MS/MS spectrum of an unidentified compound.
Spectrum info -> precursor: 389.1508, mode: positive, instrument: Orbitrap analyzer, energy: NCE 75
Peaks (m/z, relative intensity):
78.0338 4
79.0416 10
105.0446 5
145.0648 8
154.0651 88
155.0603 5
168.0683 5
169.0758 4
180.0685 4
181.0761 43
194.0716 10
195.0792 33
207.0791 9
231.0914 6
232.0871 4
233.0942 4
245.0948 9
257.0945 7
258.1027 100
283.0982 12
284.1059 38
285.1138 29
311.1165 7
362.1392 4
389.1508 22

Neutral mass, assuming [M+H]+: 389.1508 - 1.0073 = 388.1435 Da.
Searched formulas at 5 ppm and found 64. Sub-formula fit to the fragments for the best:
C16H17F5N6 +0.1 ppm, 94%
C24H16N6 -0.3 ppm, 98%
C10H19F3N8O5 +1.2 ppm, 80%
C16H20N8O2S +1.4 ppm, 100%
C14H25N6O3PS -2.9 ppm, 79%
Coverage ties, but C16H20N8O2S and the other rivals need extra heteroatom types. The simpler C24H16N6 is right (-0.3 ppm; RDBE 20).
Fragments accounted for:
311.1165 C19H13N5+, loss of C5H4N
195.0792 C12H9N3+, loss of C12H8N3
194.0716 C12H8N3+, loss of C12H9N3
79.0416 C5H5N+, loss of C19H12N5
78.0338 C5H4N+, loss of C19H13N5
Result: Ridinilazole | C24H16N6 | c1cc(-c2nc3ccc(-c4ccc5nc(-c6ccncc6)[nH]c5c4)cc3[nH]2)ccn1
